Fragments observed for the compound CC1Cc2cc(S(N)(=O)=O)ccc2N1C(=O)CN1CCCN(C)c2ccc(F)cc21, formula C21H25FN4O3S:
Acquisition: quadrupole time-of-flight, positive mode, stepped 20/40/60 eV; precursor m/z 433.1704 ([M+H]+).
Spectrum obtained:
165.0828:100 433.1718:64 193.1141:46 151.0670:14 180.1060:9 150.0638:4 178.0900:3 177.0825:2 124.0561:2
CCS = 209.3
